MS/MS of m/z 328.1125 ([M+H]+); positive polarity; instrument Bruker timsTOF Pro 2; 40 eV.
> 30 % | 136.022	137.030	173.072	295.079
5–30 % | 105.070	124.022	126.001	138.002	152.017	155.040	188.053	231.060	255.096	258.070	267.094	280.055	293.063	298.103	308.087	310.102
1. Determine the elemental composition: C17H17N3O2S
2. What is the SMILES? CCc1ccc(-c2noc(-c3cnc(C4CCCO4)s3)n2)cc1
3. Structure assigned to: 3-(4-ethylphenyl)-5-[2-(oxolan-2-yl)-1,3-thiazol-5-yl]-1,2,4-oxadiazole
